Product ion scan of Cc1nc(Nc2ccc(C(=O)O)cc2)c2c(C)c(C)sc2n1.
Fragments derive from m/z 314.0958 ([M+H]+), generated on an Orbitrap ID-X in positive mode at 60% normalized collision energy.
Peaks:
over 30%: 177.0480
5 to 30%: 92.0494 / 120.0443 / 126.0371 / 150.0371 / 152.0401 / 152.0529 / 162.0550 / 270.1060 / 273.0692 / 314.0957
up to 5%: 268.0903
